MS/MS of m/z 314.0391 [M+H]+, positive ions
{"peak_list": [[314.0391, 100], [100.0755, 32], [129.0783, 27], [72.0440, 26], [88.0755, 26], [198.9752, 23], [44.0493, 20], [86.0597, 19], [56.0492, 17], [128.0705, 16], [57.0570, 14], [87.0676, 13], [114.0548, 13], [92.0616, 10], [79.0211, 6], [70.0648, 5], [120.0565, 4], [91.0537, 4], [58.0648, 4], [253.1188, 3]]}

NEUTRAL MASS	313.0314
FORMULA	C13H16BrNO3
FRAGMENTS	198.9752 C8H8BrO+; 129.0783 C6H11NO2+; 100.0755 C5H10NO+; 88.0755 C4H10NO+; 86.0597 C4H8NO+; 72.0440 C3H6NO+; 56.0492 C3H6N+; 44.0493 C2H6N+
DIAGNOSTIC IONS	100.0755 = methylene-morpholinium
GROUPS	amide, benzene ring, morpholine, aryl bromide
SMILES	C1CN(C(=O)COc2ccc(C)cc2Br)CCO1
INSTRUMENT	Orbitrap ID-X
COLLISION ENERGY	merged NCE 20/30/60
